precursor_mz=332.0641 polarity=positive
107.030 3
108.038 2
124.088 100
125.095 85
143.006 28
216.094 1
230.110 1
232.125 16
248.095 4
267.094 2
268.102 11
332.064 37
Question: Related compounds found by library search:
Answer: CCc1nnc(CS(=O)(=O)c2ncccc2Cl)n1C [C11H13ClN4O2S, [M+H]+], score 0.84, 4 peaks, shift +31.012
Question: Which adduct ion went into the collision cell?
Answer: [M+H]+
Question: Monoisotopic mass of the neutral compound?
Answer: 331.0558
Question: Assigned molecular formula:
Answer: C13H15ClFN3O2S
Question: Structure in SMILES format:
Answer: CCc1nnc(CS(=O)(=O)Cc2ccc(F)cc2Cl)n1C
Question: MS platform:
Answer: Bruker timsTOF Pro 2
Question: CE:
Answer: stepped 20/40/60 eV
